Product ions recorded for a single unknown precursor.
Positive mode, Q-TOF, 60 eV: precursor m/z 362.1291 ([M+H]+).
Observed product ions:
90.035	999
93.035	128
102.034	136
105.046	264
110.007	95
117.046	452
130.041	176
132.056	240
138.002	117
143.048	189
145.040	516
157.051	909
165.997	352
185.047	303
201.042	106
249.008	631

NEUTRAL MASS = 361.1209
PRECURSOR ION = C16H20N5O3S+
FRAGMENTS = 249.008 C9H5N4O3S+; 185.047 C9H5N4O+; 157.051 C8H5N4+; 138.002 C6H4NOS+; 110.007 C5H4NS+; 93.035 C6H5O+
FORMULA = C16H19N5O3S
RDBE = 10
GROUPS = amide; sulfonamide; benzene ring
SMILES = CC1CCC(NC(=O)c2nc3n(n2)-c2ccccc2S(=O)(=O)N3)CC1
